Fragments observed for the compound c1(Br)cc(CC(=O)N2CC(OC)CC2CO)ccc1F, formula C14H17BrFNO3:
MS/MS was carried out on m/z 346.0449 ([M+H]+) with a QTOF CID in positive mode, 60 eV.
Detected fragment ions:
186.956	999
108.038	199
82.065	122
107.029	104
80.051	55
114.093	47
100.076	42
132.104	21
Ion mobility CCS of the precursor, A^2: 168.2
